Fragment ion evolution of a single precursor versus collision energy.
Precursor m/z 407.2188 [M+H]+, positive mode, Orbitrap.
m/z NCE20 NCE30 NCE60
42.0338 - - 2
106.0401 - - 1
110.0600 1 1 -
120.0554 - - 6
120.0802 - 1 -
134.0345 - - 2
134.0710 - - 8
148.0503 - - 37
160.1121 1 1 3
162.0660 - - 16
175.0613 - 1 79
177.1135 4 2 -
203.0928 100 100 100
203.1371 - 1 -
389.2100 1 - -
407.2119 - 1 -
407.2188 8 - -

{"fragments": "203.0928 C10H11N4O+, 175.0613 C8H7N4O+, 162.0660 C8H8N3O+, 148.0503 C7H6N3O+", "formula": "C22H26N6O2", "smiles": "CCn1cc(-c2nn(C)cc2C(=O)NC2CCCN(c3ccc(C)cc3)C2=O)cn1"}
